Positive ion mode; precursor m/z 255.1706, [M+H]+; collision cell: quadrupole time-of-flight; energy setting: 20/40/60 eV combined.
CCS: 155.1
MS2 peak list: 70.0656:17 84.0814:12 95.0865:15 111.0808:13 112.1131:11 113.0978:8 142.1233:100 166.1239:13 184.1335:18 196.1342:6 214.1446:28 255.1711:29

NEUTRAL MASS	254.1630
PRECURSOR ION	C13H23N2O3+
FRAGMENTS	184.1335 C10H18NO2+; 166.1239 C10H16NO+; 142.1233 C8H16NO+; 95.0865 C7H11+; 70.0656 C4H8N+
DIAGNOSTIC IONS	70.0656 = pyrrolinium (proline/pyrrolidine immonium)
FORMULA	C13H22N2O3
RDBE	4
GROUPS	amide, alcohol, pyrrolidine
SMILES	CC(=O)N1CC(C(=O)N2CCCC2CCCO)C1
